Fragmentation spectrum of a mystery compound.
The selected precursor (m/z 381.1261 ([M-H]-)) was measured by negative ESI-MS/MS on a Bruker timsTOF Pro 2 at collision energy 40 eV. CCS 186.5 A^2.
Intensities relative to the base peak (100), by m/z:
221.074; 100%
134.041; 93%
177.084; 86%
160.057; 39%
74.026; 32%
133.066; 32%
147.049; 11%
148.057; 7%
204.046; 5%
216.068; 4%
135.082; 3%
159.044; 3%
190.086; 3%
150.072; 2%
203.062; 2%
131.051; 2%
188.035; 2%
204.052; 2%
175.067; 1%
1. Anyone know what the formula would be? C21H19FN2O4
2. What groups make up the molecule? carboxylic acid; amide; benzene ring; indole; aryl fluoride
3. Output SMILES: O=C(O)C(Cc1c[nH]c2cc(F)ccc12)NC(=O)C1CCOc2ccccc21
